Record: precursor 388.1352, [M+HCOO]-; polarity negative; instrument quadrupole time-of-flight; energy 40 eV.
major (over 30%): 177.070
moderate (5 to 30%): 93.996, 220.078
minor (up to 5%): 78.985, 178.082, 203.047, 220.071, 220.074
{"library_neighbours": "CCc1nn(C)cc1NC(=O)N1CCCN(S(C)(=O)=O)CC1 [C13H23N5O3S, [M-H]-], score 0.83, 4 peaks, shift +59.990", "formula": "C15H22FN3O3S", "fragments": "177.070 C6H13N2O2S-; 93.996 CH4NO2S-", "smiles": "CS(=O)(=O)N1CCCC(NC(=O)NCCc2ccc(F)cc2)C1"}
